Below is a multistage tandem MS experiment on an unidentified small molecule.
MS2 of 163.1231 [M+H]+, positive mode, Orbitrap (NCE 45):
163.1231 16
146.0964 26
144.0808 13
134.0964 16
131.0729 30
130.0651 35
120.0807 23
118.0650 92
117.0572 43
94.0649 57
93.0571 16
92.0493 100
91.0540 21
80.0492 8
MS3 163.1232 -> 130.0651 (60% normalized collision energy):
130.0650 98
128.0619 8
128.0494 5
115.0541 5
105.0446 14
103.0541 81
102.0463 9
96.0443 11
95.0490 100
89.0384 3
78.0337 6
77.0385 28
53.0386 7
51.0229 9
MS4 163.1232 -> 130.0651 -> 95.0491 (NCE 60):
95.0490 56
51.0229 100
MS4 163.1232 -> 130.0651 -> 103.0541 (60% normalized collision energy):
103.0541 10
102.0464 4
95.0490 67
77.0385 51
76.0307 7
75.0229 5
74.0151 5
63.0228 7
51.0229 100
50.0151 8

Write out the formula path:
C10H15N2+ -(CH7N)-> C9H8N+ -(CHN)-> C8H7+
Question: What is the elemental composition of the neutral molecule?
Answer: C10H14N2
Question: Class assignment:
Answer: Alkaloids and derivatives
Question: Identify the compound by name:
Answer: 3-(piperidin-2-yl)pyridine
Question: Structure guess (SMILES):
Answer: c1cncc(C2CCCCN2)c1
